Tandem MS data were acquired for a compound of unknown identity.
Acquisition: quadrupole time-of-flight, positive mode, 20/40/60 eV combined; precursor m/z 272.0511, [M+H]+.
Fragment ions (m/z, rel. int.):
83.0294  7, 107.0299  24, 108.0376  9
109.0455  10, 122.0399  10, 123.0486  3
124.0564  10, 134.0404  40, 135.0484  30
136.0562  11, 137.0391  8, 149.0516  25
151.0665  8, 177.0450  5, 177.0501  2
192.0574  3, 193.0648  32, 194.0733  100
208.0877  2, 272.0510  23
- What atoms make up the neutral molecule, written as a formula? C10H10FN3O3S
- Structure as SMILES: Cc1ccc(F)cc1-c1nnc(NS(C)(=O)=O)o1
